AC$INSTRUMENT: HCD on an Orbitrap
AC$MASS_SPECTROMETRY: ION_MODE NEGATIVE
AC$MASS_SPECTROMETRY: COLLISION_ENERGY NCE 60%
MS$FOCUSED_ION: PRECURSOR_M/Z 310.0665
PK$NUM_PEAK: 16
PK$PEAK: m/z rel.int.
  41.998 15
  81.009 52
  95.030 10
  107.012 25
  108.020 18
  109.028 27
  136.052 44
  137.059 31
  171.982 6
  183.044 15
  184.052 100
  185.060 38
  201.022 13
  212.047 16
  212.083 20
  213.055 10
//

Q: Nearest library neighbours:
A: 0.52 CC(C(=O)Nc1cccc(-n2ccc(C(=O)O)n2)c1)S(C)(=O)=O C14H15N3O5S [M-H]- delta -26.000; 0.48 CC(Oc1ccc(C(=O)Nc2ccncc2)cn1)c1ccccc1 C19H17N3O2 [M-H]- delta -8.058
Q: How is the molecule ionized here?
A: [M-H]-
Q: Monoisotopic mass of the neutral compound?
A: 311.0740
Q: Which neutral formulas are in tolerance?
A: C13H14FN3O3S (-0.7 ppm), C13H11F6NO (-2.3 ppm), C10H15F2N3O4S (-4.4 ppm); 31 CHNOPSFCl formulas within 5 ppm
Q: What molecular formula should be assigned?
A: C13H14FN3O3S
Q: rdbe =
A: 8
Q: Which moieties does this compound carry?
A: sulfonamide, benzene ring, pyrimidine, aryl fluoride
Q: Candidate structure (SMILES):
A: CCOc1ncc(NS(=O)(=O)Cc2ccccc2F)cn1
